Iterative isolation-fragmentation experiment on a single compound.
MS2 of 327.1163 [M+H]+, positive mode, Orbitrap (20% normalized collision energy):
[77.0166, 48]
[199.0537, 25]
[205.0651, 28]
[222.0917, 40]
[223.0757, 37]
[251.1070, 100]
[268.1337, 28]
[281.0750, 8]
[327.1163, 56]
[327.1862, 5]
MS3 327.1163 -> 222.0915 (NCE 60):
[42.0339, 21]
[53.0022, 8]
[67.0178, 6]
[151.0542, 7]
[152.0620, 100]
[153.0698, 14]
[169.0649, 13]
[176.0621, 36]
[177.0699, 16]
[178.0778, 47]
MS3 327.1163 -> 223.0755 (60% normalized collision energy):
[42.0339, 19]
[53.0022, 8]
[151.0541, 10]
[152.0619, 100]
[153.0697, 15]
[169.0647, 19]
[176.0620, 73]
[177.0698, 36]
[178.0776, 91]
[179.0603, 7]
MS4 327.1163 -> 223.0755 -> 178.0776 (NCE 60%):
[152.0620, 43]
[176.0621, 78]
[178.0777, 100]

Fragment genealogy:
C18H19N2O2S+ -(C3H7NOS)-> C15H12NO+
C18H19N2O2S+ -(C3H8N2S)-> C15H11O2+ -(CHO2)-> C14H10+
1. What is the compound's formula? C18H18N2O2S
2. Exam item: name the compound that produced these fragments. ethyl 6-methyl-4-(2-naphthyl)-2-thioxo-1,2,3,4-tetrahydro-5-pyrimidinecarboxylate
3. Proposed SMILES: CC1=C(C(=O)OCC)C(c2ccc3ccccc3c2)NC(=S)N1
